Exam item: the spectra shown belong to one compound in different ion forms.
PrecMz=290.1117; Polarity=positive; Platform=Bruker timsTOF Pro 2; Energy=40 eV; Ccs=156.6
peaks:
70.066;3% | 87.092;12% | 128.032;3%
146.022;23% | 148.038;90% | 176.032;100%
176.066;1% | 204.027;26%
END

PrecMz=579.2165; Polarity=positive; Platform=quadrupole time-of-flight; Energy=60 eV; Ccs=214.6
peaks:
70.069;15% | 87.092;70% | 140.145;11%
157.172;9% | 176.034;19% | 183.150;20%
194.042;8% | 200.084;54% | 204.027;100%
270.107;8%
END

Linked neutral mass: 289.1044 from 290.1117 as [M+H]+; 289.1046 from 579.2165 as [2M+H]+
FORMULA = C12H14F3N3O2
FRAGMENTS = from the [2M+H]+ precursor, 204.027 C8H5F3NO2+; 87.092 C4H11N2+
SMILES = NC1CCN(C(=O)Cn2cccc(C(F)(F)F)c2=O)C1
NAME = 1-{2-[(3S)-3-aminopyrrolidin-1-yl]-2-oxoethyl}-3-(trifluoromethyl)-1,2-dihydropyridin-2-one
